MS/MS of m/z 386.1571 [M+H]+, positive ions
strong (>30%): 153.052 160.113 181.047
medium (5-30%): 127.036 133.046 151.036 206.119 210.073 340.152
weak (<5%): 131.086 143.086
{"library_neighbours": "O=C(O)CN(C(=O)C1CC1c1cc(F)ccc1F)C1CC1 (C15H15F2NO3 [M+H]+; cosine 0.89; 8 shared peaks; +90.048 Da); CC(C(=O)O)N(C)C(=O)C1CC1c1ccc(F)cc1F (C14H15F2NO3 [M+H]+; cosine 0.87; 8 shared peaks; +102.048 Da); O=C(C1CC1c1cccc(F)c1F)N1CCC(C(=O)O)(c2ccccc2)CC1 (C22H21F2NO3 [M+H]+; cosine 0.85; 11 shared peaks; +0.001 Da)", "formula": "C22H21F2NO3", "fragments": "181.047 C10H7F2O+; 153.052 C9H7F2+; 127.036 C7H5F2+", "smiles": "C(=O)(C1CC1c1cc(F)ccc1F)N1CCC(C(=O)O)(c2ccccc2)CC1", "name": "1-[2-(2,5-difluorophenyl)cyclopropanecarbonyl]-4-phenylpiperidine-4-carboxylic acid", "instrument": "Bruker timsTOF Pro 2", "collision_energy": "40 eV", "ccs": "190.7"}
